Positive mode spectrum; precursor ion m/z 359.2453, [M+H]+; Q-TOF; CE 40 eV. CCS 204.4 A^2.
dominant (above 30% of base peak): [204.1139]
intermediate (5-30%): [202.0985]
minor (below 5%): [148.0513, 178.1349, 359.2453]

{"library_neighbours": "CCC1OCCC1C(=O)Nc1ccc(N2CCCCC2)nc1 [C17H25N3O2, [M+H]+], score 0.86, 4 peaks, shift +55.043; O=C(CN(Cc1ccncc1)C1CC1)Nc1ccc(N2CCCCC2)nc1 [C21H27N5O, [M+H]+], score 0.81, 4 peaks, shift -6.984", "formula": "C20H30N4O2", "smiles": "O=C(NCC1CCOC2(CCC2)C1)Nc1ccc(N2CCCCC2)nc1"}
